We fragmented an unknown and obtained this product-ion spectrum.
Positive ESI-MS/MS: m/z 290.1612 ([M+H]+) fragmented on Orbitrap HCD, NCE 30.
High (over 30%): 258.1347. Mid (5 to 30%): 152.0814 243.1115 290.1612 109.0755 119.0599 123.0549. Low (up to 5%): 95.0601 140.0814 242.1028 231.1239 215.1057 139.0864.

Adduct [M+H]+ -> M = 290.1612 - 1.0073 = 289.1539 Da
For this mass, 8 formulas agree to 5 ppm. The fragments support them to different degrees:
C14H19N5O2 +0.2 ppm, 97%
C14H27NOS2 +1.8 ppm, 70%
C9H20ClN9 +3.1 ppm, 32%
C11H20FN5O3 -3.8 ppm, 94%
Since C14H19N5O2 explains more fragment intensity than any rival, it was chosen (+0.2 ppm, RDBE 8).
Fragment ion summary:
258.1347 C13H16N5O+, loss of methanol (CH4O)
152.0814 C7H10N3O+, loss of C7H10N2O
140.0814 C6H10N3O+, loss of C8H10N2O
123.0549 C6H7N2O+, loss of C8H13N3O
119.0599 C7H7N2+, loss of C7H13N3O2
109.0755 C6H9N2+, loss of C8H11N3O2
95.0601 C5H7N2+, loss of C9H13N3O2
Structural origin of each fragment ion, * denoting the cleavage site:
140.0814 *N(*)c1nc(C)cc(OC)n1
123.0549 *c1nc(C)cc(OC)n1
95.0601 *c1cc(C)nc(*)n1
Structure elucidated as O(C)C1(c2ccnn2C)CN(c2nc(C)cc(OC)n2)C1; its formula is C14H19N5O2.
